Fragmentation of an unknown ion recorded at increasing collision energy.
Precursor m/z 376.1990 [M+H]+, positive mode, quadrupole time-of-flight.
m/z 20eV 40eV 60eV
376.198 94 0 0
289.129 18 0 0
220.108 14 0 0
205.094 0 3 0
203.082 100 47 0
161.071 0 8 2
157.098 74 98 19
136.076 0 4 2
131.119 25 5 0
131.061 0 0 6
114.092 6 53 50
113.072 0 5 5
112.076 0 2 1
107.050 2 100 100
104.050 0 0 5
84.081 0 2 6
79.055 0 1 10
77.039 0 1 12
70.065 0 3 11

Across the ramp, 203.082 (C11H11N2O2+) is the base peak at the low end and 107.050 (C7H7O+) at the high end.
{"formula": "C18H25N5O4", "smiles": "COc1ccccc1C(NC(=O)NCCN1CCOCC1)c1noc(C)n1"}
